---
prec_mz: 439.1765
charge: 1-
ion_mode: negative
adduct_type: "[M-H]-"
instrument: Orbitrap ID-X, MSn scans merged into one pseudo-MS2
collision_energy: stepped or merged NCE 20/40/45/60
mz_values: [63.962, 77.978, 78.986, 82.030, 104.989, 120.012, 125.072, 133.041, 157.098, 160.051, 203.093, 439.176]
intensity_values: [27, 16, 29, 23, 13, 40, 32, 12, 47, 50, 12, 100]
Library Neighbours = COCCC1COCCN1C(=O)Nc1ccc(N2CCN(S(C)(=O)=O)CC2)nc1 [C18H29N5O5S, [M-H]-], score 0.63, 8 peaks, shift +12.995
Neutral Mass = 440.1842
Formula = C18H28N6O5S
Groups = lactam; methoxy; sulfonamide; urea; pyridine; piperazine
Smiles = COCCN1CCN(C(=O)Nc2ccc(N3CCN(S(C)(=O)=O)CC3)nc2)CC1=O
